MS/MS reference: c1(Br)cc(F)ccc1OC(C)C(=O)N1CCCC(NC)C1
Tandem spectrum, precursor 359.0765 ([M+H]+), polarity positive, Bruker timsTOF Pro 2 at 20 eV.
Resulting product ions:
strong (>30%): 359.076 328.034
medium (5-30%): 170.142 84.081 216.966 139.100 300.039
weak (<5%): 169.135 341.065 310.024 83.074
Collision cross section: 168.9
